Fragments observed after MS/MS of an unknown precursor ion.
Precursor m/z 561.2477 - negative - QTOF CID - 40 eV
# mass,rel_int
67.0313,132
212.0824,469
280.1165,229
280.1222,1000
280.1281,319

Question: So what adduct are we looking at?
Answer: [2M-H]-
Question: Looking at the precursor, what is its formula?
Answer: C30H29N10O2-
Question: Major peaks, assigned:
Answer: 280.1222 C15H14N5O-, 212.0824 C12H10N3O-, 67.0313 C3H3N2-
Question: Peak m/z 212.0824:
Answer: C12H10N3O-
Question: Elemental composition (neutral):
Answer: C15H15N5O
Question: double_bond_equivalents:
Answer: 11
Question: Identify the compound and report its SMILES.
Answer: O=C(NCCn1ccnc1)c1cc(-c2ccccc2)[nH]n1
